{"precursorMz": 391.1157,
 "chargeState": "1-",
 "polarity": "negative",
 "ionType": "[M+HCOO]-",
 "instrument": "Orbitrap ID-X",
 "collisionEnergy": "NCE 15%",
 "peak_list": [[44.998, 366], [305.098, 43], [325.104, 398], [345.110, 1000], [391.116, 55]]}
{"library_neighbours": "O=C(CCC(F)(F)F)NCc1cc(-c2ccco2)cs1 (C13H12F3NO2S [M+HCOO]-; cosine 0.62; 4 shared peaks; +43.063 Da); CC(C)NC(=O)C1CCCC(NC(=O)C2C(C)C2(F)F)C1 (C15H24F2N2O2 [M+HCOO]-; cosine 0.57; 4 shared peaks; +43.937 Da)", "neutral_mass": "346.1174", "candidate_formulas": "C12H21F3N2O4S (+0.2 ppm), C16H24FO3PS (+2.1 ppm), C16H23ClO6 (-2.4 ppm), C17H18N2O6 (+2.9 ppm); 45 CHNOPSFCl formulas within 5 ppm", "formula": "C12H21F3N2O4S", "rdbe": "2", "smiles": "C1CN(S(C)(=O)=O)CCC1(CNC(=O)CCC(F)(F)F)OC"}
